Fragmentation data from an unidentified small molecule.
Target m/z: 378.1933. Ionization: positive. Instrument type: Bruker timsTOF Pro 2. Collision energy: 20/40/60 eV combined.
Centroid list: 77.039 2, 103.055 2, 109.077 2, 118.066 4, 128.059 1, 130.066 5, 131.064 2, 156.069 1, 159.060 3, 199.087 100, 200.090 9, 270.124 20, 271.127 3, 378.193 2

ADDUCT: [M+H]+
FORMULA: C21H23N5O2
RDBE: 13
GROUPS: amide, benzene ring, pyridine, pyrazole
SMILES: Cc1ccnc(NC(=O)CN(C)C(=O)c2c(C)nn(-c3ccccc3)c2C)c1
NAME: 2-[1-(3,5-dimethyl-1-phenyl-1H-pyrazol-4-yl)-N-methylformamido]-N-(4-methylpyridin-2-yl)acetamide
